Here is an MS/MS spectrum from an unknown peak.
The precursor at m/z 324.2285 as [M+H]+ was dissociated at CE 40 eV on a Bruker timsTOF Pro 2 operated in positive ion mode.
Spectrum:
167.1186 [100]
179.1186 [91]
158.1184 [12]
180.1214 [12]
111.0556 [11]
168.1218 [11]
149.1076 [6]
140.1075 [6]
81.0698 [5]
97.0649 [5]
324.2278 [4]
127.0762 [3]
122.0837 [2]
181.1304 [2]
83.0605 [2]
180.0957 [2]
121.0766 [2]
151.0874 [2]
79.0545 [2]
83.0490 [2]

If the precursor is [M+H]+, then M = 324.2285 - 1.0073 = 323.2212 Da.
Got 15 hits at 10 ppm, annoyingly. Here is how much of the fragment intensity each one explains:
C17H29N3O3 +1.0 ppm, 90%
C15H31F2N3S +1.7 ppm, 12%
C11H30N7O2P +4.2 ppm, 21%
C10H26FN9O2 +5.8 ppm, 22%
C13H25N9O +9.3 ppm, 85%
Anyone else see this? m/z 158.1184 fits C8H16NO2+ from C17H29N3O3 but nothing from C13H25N9O.
Fragment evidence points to C17H29N3O3; deviation +1.0 ppm, 5 rings plus double bonds.
Fragment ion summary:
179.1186 C10H15N2O+, loss of C7H15NO2
167.1186 C9H15N2O+, loss of C8H15NO2
158.1184 C8H16NO2+, loss of C9H14N2O
149.1076 C9H13N2+, loss of C8H17NO3
140.1075 C8H14NO+, loss of C9H16N2O2
127.0762 C7H11O2+, loss of C10H19N3O
111.0556 C5H7N2O+, loss of C12H23NO2
97.0649 C6H9O+, loss of C11H21N3O2
81.0698 C6H9+, loss of C11H21N3O3
Identified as {4-[({[(2R,3S)-2-(1-methyl-1H-imidazol-2-yl)oxan-3-yl]methyl}amino)methyl]oxan-4-yl}methanol (C17H29N3O3); SMILES: Cn1ccnc1C1OCCCC1CNCC1(CO)CCOCC1
